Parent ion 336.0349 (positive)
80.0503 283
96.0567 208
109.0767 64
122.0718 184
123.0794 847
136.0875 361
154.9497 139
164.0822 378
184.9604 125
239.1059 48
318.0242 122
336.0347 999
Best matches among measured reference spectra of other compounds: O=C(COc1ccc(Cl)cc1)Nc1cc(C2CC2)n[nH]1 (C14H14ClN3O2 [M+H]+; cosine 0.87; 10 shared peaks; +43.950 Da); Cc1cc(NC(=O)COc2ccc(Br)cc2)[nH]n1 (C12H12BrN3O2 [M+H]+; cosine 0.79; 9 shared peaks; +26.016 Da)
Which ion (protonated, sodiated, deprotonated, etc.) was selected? [M+H]+
Monoisotopic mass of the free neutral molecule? 335.0269
Candidate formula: C14H14BrN3O2
Annotate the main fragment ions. 318.0242 C14H13BrN3O+; 184.9604 C7H6BrO+; 164.0822 C8H10N3O+; 154.9497 C6H4Br+; 136.0875 C7H10N3+; 122.0718 C6H8N3+; 109.0767 C6H9N2+; 96.0567 C4H6N3+
Give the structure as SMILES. N(C(=O)COc1ccc(Br)cc1)c1cc(C2CC2)n[nH]1
Instrument: Bruker timsTOF Pro 2
CE: stepped 20/40/60 eV
CCS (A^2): 179.1
